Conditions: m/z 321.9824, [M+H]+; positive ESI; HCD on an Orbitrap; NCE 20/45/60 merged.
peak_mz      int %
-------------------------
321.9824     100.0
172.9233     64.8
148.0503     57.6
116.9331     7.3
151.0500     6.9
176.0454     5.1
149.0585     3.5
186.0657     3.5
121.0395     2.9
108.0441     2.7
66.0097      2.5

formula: C12H8BrN3O3
fragments: 172.9233 C5H2BrO2+, 148.0503 C7H6N3O+, 116.9331 C3H2Br+
smiles: O=C(Nc1ccc2[nH]c(=O)[nH]c2c1)c1ccc(Br)o1
name: 5-bromo-N-(2-oxo-1,3-dihydrobenzimidazol-5-yl)furan-2-carboxamide
